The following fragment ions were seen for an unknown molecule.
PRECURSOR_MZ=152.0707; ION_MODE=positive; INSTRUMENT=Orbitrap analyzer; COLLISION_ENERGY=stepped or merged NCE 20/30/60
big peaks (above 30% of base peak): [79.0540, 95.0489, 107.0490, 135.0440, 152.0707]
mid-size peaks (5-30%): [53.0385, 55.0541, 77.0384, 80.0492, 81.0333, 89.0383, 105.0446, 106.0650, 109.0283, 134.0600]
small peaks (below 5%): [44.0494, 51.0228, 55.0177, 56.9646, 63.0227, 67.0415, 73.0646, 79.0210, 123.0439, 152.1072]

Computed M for [M+H-H2O]+: 152.0707 + 17.0033 = 169.0740
Considering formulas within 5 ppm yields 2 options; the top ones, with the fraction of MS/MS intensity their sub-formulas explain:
C8H11NO3 +0.6 ppm, 95%
Fragment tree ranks C8H11NO3 first (+0.6 ppm, RDBE 4).
Peak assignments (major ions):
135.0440 C8H7O2+, loss of ammonia (H3N)
134.0600 C8H8NO+, loss of water (H2O)
107.0490 C7H7O+, loss of CH3NO
106.0650 C7H8N+, loss of CH2O2
95.0489 C6H7O+, loss of C2H3NO
81.0333 C5H5O+, loss of C3H5NO
79.0540 C6H7+, loss of C2H3NO2
Annotated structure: norepinephrine (C8H11NO3), c1c(C(O)CN)ccc(O)c1O
Natural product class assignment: Alkaloids / Tyrosine alkaloids / Phenylethylamines
